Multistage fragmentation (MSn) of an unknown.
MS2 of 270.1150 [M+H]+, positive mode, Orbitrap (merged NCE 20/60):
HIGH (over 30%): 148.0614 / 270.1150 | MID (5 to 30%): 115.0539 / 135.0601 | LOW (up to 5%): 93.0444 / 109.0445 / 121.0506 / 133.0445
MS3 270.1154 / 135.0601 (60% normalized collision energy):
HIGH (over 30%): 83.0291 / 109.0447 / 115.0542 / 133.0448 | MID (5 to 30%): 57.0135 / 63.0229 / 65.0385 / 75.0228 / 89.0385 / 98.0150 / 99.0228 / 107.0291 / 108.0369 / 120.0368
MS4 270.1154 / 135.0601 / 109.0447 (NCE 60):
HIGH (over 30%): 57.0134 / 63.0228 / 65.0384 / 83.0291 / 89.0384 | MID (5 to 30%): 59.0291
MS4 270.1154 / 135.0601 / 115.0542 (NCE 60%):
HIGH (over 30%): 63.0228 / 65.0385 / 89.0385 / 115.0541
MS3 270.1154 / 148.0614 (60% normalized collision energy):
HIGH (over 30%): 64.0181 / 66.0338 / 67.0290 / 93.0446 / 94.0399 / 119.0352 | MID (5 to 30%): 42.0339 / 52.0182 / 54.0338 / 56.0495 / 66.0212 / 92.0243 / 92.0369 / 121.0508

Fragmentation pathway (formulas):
C14H13FN5+, minus C5H5N5 gives C9H8F+, minus C2H2 gives C7H6F+
C14H13FN5+, minus C5H5N5 gives C9H8F+, minus FH gives C9H7+
C14H13FN5+, minus C8H7F gives C6H6N5+
Formula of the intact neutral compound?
C14H12FN5
Please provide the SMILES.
Fc1cccc2c1CN(c1ncnc3[nH]ncc13)CC2
Which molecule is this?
8-fluoro-2-{1H-pyrazolo[3,4-d]pyrimidin-4-yl}-1,2,3,4-tetrahydroisoquinoline
